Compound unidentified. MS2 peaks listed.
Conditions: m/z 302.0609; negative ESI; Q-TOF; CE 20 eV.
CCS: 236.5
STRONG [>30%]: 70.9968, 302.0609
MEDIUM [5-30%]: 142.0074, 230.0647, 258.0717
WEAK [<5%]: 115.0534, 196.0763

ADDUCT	[M-H]-
NEUTRAL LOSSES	CO2 (carbon dioxide) to 258.0717
FORMULA	C14H13N3O3S
SMILES	Cc1nnsc1C(=O)NC1CC(C(=O)O)c2ccccc21
